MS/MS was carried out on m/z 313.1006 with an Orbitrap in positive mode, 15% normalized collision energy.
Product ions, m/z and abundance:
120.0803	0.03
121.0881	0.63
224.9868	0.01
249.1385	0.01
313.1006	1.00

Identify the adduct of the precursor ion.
[M+H]+
Elemental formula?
C17H16N2O2S
Label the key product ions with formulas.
121.0881 C8H11N+; 120.0803 C8H10N+
Compound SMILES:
Cc1ccc(NS(=O)(=O)c2cccc3cccnc23)c(C)c1
